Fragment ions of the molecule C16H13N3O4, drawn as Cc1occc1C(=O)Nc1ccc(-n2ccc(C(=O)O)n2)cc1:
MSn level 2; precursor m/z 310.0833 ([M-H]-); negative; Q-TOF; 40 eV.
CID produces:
141.048(4),157.065(100),158.073(44),184.051(6)
